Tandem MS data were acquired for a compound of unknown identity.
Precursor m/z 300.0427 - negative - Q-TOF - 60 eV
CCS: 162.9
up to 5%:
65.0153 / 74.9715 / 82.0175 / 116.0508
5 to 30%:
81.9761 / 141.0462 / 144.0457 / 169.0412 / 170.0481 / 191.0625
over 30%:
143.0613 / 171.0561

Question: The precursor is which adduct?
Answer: [M-H]-
Question: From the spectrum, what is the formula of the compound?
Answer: C12H10F3N3OS
Question: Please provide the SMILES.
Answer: O=C(CCc1ccccc1F)Nc1nnc(C(F)F)s1
